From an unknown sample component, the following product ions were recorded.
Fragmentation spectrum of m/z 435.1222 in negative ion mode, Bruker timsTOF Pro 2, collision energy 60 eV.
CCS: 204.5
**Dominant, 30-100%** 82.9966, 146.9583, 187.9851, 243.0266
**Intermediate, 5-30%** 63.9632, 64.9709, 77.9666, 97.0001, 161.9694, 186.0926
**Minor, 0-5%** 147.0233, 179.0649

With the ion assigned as [M-H]-, the free molecule has mass 435.1222 + 1.0073 = 436.1295.
Searched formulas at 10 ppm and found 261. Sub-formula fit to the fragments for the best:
C12H19F2N10O4P -0.4 ppm, 95%
C12H27F2N6O3PS2 +0.7 ppm, 100%
C13H19ClF2N10O3 -0.8 ppm, 95%
C15H24F4N2O6S +0.8 ppm, 96%
C21H25FN2O3S2 +0.9 ppm, 100%
Tie-break: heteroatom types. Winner C21H25FN2O3S2 (+0.9 ppm, RDBE 10); runner-up C12H27F2N6O3PS2 needs more element kinds.
The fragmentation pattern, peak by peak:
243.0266 C9H11N2O2S2-, loss of C12H13FO
187.9851 C6H6NO2S2-, loss of C15H18FNO
186.0926 C12H12NO-, loss of C9H12FNO2S2
161.9694 C4H4NO2S2-, loss of C17H20FNO
146.9583 C4H3O2S2-, loss of C17H21FN2O
82.9966 C4H3S-, loss of C17H21FN2O3S
64.9709 HO2S-, loss of C21H23FN2OS
Give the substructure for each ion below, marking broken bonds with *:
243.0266 *N1CCC(NS(=O)(=O)c2cccs2)CC1
161.9694 *NS(=O)(=O)c1cccs1
146.9583 *S(=O)(=O)c1cccs1
82.9966 *c1cccs1
The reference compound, O=C(N1CCC(NS(=O)(=O)c2cccs2)CC1)C1(c2ccccc2F)CCCC1, has the formula C21H25FN2O3S2.
